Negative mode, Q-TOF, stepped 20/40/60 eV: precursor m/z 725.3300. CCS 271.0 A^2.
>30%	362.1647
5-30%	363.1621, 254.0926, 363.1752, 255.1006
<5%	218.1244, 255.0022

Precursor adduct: [2M-H]-. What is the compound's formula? C20H21N5O2. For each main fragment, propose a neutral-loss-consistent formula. 254.0926 C14H12N3O2-. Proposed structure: c12ccc(C(=O)N3CCC(C(=O)Nc4ccc(C)cn4)CC3)cc1nc[nH]2.
